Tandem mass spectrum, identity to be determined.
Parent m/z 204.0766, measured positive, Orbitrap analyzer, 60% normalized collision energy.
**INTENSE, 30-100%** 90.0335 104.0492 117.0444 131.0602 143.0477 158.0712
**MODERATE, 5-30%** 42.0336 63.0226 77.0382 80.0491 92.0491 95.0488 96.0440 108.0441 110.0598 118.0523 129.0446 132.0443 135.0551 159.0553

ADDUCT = [M+H]+
NEUTRAL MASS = 203.0695
PRECURSOR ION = C10H10N3O2+
FRAGMENTS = 158.0712 C9H8N3+; 143.0477 C8H5N3+; 108.0441 C6H6NO+; 90.0335 C6H4N+; 63.0226 C5H3+
NEUTRAL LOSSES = CH2O2 (formic acid (or H2O + CO)) to 158.0712
FORMULA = C10H9N3O2
RDBE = 8
GROUPS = carboxylic acid, pyridine, pyrazole
SMILES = Cn1cc(-c2ncccc2C(=O)O)cn1
